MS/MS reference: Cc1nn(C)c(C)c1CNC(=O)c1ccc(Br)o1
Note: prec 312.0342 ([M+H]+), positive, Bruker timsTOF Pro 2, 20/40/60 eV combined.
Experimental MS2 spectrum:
(111.0923, 88) = C6H11N2+,(116.9340, 25) = C3H2Br+,(123.0924, 999) = C7H11N2+,(172.9240, 122) = C5H2BrO2+,(312.0348, 207) = C12H15BrN3O2+
